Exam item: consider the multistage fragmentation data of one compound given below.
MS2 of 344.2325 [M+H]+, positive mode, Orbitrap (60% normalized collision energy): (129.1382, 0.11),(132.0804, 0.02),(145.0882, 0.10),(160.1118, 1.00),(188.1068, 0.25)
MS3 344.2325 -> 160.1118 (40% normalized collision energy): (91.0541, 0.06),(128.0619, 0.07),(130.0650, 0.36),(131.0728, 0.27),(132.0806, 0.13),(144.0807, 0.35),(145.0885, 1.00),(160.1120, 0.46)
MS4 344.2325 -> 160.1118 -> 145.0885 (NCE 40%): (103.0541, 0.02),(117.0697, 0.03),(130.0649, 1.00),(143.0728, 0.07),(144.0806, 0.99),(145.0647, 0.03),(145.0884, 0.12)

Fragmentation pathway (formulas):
C20H30N3O2+ -(C9H16N2O2)-> C11H14N+ -(CH3)-> C10H11N+
Which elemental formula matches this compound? C20H29N3O2
Q: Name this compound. 3,3,5-TRIMETHYL-1-[2-OXO-2-(4-PROPYLPIPERAZIN-1-YL)ETHYL]-2,3-DIHYDRO-1H-INDOL-2-ONE
What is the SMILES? CCCN1CCN(C(=O)CN2C(=O)C(C)(C)c3cc(C)ccc32)CC1
